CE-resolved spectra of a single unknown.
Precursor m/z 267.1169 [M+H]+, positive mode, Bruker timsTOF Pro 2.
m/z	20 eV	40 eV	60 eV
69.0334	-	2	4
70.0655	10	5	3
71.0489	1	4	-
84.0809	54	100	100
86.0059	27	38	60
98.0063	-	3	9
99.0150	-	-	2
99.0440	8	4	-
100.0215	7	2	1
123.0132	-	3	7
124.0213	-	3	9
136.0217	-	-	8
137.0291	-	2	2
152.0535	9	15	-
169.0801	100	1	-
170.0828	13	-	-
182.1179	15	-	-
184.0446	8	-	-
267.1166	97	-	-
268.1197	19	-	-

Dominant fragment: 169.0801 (C8H13N2S+) at low energy, 84.0809 (C5H10N+) at high energy.
1. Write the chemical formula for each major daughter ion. 182.1179 C10H16NO2+; 169.0801 C8H13N2S+; 152.0535 C8H10NS+; 86.0059 C3H4NS+; 84.0809 C5H10N+; 70.0655 C4H8N+
2. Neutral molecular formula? C13H18N2O2S
3. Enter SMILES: O=C(C1CCOC1)N1CCCCC1c1nccs1
